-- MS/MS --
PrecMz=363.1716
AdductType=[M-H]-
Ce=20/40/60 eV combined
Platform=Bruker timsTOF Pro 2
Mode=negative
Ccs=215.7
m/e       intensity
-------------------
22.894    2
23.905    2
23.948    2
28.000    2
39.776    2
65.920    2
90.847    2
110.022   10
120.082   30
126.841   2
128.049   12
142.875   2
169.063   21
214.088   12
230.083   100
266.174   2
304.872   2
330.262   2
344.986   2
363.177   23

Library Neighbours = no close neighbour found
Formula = C22H24N2O3
Rdbe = 12
Smiles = Cc1cccc(N2CC(C(=O)NC3c4ccccc4CC3O)CC2=O)c1C
